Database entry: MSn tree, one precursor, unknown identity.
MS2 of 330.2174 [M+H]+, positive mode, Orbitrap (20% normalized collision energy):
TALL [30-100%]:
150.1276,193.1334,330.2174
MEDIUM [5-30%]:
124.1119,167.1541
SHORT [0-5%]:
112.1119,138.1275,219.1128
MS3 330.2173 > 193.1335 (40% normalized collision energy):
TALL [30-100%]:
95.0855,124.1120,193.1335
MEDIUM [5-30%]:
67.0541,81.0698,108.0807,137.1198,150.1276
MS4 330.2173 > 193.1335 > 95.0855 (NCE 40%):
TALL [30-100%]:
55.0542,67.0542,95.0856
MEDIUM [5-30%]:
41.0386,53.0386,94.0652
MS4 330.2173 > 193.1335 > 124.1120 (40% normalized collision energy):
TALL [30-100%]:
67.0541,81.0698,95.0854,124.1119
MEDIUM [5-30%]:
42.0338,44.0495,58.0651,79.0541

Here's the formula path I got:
C19H28N3O2+ -(C8H11NO)-> C11H17N2O+ -(C4H6N2O)-> C7H11+
C19H28N3O2+ -(C8H11NO)-> C11H17N2O+ -(C3H3NO)-> C8H14N+
1. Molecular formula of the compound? C19H27N3O2
2. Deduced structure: CCOc1ccc(NC(=O)N2CC(N3CC4CCCC4C3)C2)cc1
